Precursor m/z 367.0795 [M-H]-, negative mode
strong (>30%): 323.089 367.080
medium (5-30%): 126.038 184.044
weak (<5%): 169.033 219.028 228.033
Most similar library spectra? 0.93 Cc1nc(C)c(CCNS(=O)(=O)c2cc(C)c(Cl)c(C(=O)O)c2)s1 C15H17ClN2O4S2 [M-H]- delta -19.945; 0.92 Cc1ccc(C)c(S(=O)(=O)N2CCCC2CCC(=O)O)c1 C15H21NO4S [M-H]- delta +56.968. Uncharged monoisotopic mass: 368.0864. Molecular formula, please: C16H20N2O4S2. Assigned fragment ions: 323.089 C15H19N2O2S2-; 184.044 C8H10NO2S-; 126.038 C6H8NS-. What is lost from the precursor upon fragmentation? CO2 (carbon dioxide) to 323.089. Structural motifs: carboxylic acid; sulfonamide; benzene ring; thiazole. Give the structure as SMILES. Cc1nc(C)c(CCNS(=O)(=O)c2cc(C(=O)O)c(C)cc2C)s1. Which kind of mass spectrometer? Bruker timsTOF Pro 2. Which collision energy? 20 eV. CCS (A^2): 184.3.
